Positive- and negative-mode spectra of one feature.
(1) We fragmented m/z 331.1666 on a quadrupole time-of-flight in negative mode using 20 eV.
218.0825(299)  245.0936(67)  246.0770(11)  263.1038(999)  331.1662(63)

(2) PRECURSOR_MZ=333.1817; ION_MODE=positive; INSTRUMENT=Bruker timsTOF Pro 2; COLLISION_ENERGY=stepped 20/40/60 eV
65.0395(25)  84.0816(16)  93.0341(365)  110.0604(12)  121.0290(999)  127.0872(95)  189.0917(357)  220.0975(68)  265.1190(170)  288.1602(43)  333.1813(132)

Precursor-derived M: 332.1739 from 331.1666 as [M-H]-, 332.1744 from 333.1817 as [M+H]+.
formula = C18H24N2O4
fragments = from the [M-H]- precursor, 263.1038 C13H15N2O4-; 245.0936 C13H13N2O3-; 218.0825 C12H12NO3-
smiles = CC(C)=CCOc1cccc(C(=O)N2CCCC(O)(C(N)=O)C2)c1
